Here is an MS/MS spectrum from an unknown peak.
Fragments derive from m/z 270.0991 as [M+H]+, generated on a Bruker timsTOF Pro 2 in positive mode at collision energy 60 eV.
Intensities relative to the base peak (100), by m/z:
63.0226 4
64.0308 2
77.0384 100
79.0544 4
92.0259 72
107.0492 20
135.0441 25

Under [M+H]+, neutral M equals 270.0991 - 1.0073 = 269.0918 Da.
Mass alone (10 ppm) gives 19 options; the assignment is C13H11N5O2, error +2.0 ppm, RDBE 11.
Key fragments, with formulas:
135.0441 C8H7O2+, loss of C5H5N5; methylenedioxybenzyl or methoxybenzoyl
107.0492 C7H7O+, loss of C6H5N5O
79.0544 C6H7+, loss of C7H5N5O2
77.0384 C6H5+, loss of C7H7N5O2; phenyl
63.0226 C5H3+, loss of C8H9N5O2
Substructures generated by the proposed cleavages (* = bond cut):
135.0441 *C(=O)c1ccc(OC)cc1
107.0492 *c1ccc(OC)cc1
79.0544 *c1ccc(*)cc1
77.0384 *c1ccc(*)cc1
Taken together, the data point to COc1ccc(C(=O)Nc2ccnc3ncnn23)cc1 (C13H11N5O2).
